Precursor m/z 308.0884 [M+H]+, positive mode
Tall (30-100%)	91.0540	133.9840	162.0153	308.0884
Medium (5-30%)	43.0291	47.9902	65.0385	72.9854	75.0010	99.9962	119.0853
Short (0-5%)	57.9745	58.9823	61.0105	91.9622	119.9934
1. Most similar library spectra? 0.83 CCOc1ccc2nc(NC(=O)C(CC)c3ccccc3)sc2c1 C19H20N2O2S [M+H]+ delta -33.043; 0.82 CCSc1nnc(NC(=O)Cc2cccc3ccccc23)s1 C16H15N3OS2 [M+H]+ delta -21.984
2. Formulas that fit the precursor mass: C14H17N3OS2 (-0.6 ppm), C13H19ClFNO2S (+0.7 ppm), C12H18ClNO6 (-3.7 ppm), C16H18ClNOS (+4.4 ppm); 27 CHNOPSFCl formulas within 5 ppm
3. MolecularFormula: C14H17N3OS2
4. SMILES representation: c1ccccc1C(CC)C(=O)Nc1nnc(SCC)s1
5. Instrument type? Orbitrap ID-X, MSn scans merged into one pseudo-MS2
6. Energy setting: NCE 20/30/40/60 merged
